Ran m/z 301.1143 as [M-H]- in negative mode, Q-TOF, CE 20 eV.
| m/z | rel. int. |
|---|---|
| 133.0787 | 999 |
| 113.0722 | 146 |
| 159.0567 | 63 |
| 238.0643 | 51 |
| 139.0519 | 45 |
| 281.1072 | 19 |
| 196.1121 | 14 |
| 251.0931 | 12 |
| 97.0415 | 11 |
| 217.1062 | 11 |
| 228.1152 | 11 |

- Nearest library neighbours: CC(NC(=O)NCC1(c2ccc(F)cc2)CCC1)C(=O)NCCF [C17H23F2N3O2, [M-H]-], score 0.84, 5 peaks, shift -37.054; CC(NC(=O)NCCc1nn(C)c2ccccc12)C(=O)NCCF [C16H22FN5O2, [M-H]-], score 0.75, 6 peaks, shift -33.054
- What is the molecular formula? C12H19FN4O2S
- Give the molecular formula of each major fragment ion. 238.0643 C10H12N3O2S-, 133.0787 C5H10FN2O-, 113.0722 C5H9N2O-
- SMILES: CCC(NC(=O)NC(C)C(=O)NCCF)c1nccs1
- What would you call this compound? N-(2-fluoroethyl)-2-({[1-(1,3-thiazol-2-yl)propyl]carbamoyl}amino)propanamide
